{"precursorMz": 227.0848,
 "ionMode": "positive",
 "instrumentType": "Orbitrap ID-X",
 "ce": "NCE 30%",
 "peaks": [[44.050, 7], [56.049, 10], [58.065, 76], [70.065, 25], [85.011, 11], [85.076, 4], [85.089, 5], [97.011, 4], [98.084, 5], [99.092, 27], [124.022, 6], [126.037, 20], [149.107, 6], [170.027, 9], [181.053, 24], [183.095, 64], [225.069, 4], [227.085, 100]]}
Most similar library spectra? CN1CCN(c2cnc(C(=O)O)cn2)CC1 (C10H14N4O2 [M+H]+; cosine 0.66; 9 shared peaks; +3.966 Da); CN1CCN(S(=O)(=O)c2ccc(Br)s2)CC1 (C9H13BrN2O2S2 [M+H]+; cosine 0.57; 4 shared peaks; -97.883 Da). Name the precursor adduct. [M+H]+. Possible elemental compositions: C10H14N2O2S (-0.3 ppm), C8H16FO4P (+2.2 ppm), C5H15ClN6S (+3.5 ppm), C7H12F2N2O4 (+4.5 ppm); 8 CHNOPSFCl formulas within 5 ppm. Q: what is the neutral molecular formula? C10H14N2O2S. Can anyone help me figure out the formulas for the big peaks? 183.095 C9H15N2S+; 170.027 C7H8NO2S+; 126.037 C6H8NS+; 99.092 C5H11N2+; 85.011 C4H5S+; 70.065 C4H8N+; 58.065 C3H8N+; 56.049 C3H6N+. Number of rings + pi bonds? 5. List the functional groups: carboxylic acid; tertiary amine; piperazine; thiophene. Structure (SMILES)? CN1CCN(c2ccc(C(=O)O)s2)CC1.
